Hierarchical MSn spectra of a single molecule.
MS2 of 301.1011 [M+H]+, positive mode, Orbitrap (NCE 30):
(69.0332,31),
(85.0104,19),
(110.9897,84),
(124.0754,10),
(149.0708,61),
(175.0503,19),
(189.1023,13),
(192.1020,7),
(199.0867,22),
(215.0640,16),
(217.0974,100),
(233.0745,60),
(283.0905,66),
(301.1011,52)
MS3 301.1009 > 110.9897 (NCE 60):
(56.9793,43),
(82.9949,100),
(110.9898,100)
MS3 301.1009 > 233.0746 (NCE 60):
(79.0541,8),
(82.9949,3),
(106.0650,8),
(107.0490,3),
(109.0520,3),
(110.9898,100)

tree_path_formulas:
C16H17N2O2S+ -(C11H14N2O)-> C5H3OS+
C16H17N2O2S+ -(C4H4O)-> C12H13N2OS+
What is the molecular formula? C16H16N2O2S
Write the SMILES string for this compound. Cc1c(NC(=O)c2cccs2)cccc1NC(=O)C1CC1
